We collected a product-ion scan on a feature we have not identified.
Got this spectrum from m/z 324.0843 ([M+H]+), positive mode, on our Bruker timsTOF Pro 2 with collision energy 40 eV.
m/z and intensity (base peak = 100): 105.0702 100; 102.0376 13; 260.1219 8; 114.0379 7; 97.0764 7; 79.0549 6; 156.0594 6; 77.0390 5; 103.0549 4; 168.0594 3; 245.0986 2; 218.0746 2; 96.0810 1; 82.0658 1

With [M+H]+ as the ion type, we get M = 324.0843 - 1.0073 = 323.0770.
The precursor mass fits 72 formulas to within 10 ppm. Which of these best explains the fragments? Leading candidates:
C11H18FN3O3S2 -1.0 ppm, 99%
C14H17N3O2S2 +2.5 ppm, 100%
C13H19ClFNO3S +3.7 ppm, 96%
Taking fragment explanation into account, C14H17N3O2S2 ranks highest (+2.5 ppm; RDBE 8).
The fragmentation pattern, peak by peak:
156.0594 C6H10N3S+, loss of C8H8O2S
105.0702 C8H9+, loss of C6H9N3O2S2
103.0549 C8H7+, loss of C6H11N3O2S2
79.0549 C6H7+, loss of C8H11N3O2S2
77.0390 C6H5+, loss of C8H13N3O2S2; phenyl
Portions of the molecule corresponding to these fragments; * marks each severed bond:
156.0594 *c1nnc(N2CCCC2)s1
105.0702 *Cc1ccc(C)cc1
103.0549 *Cc1ccc(C)cc1
79.0549 *c1ccc(*)cc1
Output: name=2-[(4-methylphenyl)methanesulfonyl]-5-(pyrrolidin-1-yl)-1,3,4-thiadiazole; formula=C14H17N3O2S2; smiles=C1CCCN1c1nnc(S(=O)(=O)Cc2ccc(C)cc2)s1
